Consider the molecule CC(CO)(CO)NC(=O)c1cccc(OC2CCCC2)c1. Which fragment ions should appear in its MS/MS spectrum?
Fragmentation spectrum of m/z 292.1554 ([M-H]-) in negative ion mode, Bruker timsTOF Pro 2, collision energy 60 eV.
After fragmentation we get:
strong (>30%): 106.0406 [C7H6O-] 149.0272 162.0556 [C9H8NO2-]
CCS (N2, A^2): 182.4
